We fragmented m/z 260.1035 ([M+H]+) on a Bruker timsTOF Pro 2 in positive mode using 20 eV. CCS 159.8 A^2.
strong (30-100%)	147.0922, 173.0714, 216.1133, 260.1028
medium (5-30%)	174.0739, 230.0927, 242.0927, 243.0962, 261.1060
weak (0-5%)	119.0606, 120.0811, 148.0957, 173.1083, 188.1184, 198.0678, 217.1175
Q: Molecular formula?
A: C13H13N3O3
Q: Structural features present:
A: carbamate; benzene ring
Q: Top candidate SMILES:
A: CCc1ccc(-c2noc(C3COC(=O)N3)n2)cc1
